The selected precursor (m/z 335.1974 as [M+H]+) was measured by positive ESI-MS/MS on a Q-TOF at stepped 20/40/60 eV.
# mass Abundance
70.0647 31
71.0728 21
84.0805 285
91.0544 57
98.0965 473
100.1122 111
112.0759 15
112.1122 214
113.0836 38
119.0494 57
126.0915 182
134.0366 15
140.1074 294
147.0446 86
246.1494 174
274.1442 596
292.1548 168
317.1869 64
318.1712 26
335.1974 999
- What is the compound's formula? C18H26N2O4
- Resolved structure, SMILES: CC1CCN(C(=O)COc2ccc(CC(=O)NCCO)cc2)CC1
